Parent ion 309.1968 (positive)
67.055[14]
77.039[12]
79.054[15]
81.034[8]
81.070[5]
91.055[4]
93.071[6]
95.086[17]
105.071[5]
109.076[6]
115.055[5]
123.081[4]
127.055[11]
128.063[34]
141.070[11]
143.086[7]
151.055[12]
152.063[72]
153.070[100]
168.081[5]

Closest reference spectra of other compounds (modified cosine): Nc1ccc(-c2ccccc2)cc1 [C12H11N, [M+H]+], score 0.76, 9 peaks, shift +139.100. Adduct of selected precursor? [M+H]+. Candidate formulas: C17H25FN2O2 (-1.6 ppm), C20H24N2O (+2.1 ppm), C16H30ClFO2 (-7.5 ppm), C9H24N8O4 (-8.2 ppm), C14H29ClN2O3 (+9.3 ppm); 17 CHNOPSFCl formulas within 10 ppm. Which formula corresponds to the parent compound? C20H24N2O. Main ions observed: 153.070 C12H9+; 152.063 C12H8+; 151.055 C12H7+; 128.063 C10H8+; 95.086 C7H11+; 79.054 C6H7+; 77.039 C6H5+; 67.055 C5H7+. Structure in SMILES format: NCC(NC(=O)C1C2CCCCC21)c1ccc2ccccc2c1. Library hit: (1R,6S,7R)-N-[2-amino-1-(naphthalen-2-yl)ethyl]bicyclo[4.1.0]heptane-7-carboxamide. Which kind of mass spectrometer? Bruker timsTOF Pro 2. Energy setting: 60 eV. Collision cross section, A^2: 186.1.
